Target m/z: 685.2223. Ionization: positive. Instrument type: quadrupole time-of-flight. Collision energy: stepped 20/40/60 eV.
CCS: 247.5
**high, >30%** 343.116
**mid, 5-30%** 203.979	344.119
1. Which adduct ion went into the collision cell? [2M+H]+
2. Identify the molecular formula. C15H22N2O3S2
3. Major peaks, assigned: 203.979 C6H6NO3S2+
4. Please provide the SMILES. Cc1cc(S(N)(=O)=O)sc1C(=O)N1CCCC2CCCCC21
